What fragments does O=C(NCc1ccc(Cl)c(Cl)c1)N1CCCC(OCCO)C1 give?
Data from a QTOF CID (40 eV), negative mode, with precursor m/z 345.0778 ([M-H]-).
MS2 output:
mz[199.9689] = 64
mz[171.9722] = 33
mz[169.9562] = 6
mz[164.9991] = 5
mz[163.9881] = 12
mz[144.9613] = 100
mz[98.0599] = 16
mz[82.0663] = 16
